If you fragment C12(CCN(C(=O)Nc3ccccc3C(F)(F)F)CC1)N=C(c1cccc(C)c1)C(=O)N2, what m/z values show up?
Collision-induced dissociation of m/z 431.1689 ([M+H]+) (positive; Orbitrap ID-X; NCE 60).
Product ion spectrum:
**large [> 30 %]** 118.065 [C8H8N+]
**medium [5–30 %]** 70.065 [C4H8N+]; 82.065 [C5H8N+]; 97.040 [C4H5N2O+]; 125.071 [C6H9N2O+]; 182.097 [C13H12N+]; 187.123 [C12H15N2+]; 198.091 [C13H12NO+]; 199.123 [C13H15N2+]; 227.118 [C14H15N2O+]; 242.093 [C13H12N3O2+]; 242.129 [C14H16N3O+]
**small [≤ 5 %]** 42.034 [C2H4N+]; 65.039 [C5H5+]; 105.070; 155.086 [C12H11+]; 168.026 [C8H4F2NO+]; 170.097 [C12H12N+]; 186.115 [C12H14N2+]; 270.124 [C15H16N3O2+]
